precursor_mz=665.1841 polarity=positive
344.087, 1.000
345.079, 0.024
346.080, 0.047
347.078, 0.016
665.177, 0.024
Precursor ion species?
[2M+Na]+
Formula:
C15H19N3OS2
Parent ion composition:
C30H38N6NaO2S4+
MS2 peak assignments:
344.087 C15H19N3NaOS2+
MS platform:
Bruker timsTOF Pro 2
CE:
stepped 20/40 eV
CCS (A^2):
261.1
